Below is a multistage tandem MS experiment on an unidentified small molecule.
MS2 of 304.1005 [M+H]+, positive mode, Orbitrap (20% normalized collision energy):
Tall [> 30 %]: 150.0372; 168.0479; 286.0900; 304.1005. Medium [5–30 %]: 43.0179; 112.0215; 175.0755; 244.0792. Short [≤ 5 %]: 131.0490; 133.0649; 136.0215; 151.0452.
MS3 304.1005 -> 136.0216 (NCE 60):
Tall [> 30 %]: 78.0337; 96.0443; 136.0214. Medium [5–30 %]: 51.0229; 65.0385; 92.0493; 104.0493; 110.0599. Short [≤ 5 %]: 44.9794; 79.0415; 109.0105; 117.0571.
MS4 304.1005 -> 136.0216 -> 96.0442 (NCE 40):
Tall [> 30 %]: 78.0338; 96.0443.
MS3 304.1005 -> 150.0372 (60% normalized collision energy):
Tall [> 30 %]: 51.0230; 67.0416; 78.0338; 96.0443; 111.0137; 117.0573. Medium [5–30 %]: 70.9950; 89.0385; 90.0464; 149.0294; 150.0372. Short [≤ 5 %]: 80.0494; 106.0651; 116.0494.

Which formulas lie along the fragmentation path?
C16H18NO3S+ -(C9H12O3)-> C7H6NS+
C16H18NO3S+ -(C8H10O3)-> C8H8NS+
Elemental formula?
C16H17NO3S
Give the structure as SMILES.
CC(=O)c1ccc(OCC(O)CSc2ccccn2)cc1
